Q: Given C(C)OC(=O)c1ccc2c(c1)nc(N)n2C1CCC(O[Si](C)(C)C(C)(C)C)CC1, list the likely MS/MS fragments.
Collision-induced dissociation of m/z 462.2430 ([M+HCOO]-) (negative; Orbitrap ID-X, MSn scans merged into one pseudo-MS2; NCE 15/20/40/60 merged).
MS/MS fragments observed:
- Tall (over 30%): 44.9976 [CHO2-]; 131.0890; 132.0567 [C7H6N3-]; 204.0771 [C10H10N3O2-]; 416.2372 [C22H34N3O3Si-]
- Medium (5 to 30%): 131.0489 [C7H5N3-]; 141.0106; 176.0462 [C8H6N3O2-]
- Short (up to 5%): 284.1399 [C16H18N3O2-]; 342.0639
